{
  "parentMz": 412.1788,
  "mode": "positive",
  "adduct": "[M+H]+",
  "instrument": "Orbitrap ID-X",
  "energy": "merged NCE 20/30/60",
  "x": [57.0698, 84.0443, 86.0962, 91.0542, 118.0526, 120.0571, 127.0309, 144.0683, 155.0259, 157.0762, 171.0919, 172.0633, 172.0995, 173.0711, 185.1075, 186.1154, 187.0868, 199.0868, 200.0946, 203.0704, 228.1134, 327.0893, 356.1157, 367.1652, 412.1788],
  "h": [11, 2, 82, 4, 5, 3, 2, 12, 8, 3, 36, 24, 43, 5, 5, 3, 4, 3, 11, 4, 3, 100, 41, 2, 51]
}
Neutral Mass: 411.1714
Precursor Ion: C23H27ClN3O2+
Fragments: 356.1157 C19H19ClN3O2+, 327.0893 C18H16ClN2O2+, 172.0995 C11H12N2+, 171.0919 C11H11N2+, 155.0259 C8H8ClO+, 144.0683 C9H8N2+, 86.0962 C5H12N+, 57.0698 C4H9+
Diagnostic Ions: 57.0698 = butyl cation
Formula: C23H26ClN3O2
Groups: lactam; benzene ring; imidazole; aryl chloride
Smiles: CC(C)(C)N1CC(c2nc3ccccc3n2CCOc2ccccc2Cl)CC1=O
